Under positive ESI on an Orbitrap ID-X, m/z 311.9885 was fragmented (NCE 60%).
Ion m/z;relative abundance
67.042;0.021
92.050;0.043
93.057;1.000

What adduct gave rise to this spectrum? [M+H]+. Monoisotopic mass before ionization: 310.9807. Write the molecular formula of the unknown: C12H10INO. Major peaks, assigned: 93.057 C6H7N+; 92.050 C6H6N+. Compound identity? 3-(4-iodophenoxymethyl)pyridine. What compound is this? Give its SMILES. Ic1ccc(OCc2cccnc2)cc1.
